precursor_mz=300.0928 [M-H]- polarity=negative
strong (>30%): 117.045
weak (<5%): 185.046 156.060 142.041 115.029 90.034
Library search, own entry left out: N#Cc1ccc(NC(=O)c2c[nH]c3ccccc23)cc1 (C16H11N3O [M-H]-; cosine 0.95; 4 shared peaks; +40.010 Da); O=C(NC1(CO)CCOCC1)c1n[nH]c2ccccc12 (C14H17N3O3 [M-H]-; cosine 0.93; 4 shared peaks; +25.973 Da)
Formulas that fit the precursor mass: C14H15N5OS (+1.1 ppm), C9H15F4N5S (+5.5 ppm), C10H15N5O6 (-7.2 ppm), C8H20ClN5O3S (+8.4 ppm); 35 CHNOPSFCl formulas within 10 ppm
Which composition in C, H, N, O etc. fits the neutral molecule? C14H15N5OS
Ring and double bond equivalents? 10
Which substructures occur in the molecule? amide, benzene ring, imidazole
Molecular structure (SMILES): c12ccc(C(=O)Nc3nc(C(C)(C)C)ns3)cc1nc[nH]2
Instrument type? Bruker timsTOF Pro 2
Energy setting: 60 eV
Collision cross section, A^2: 175.6
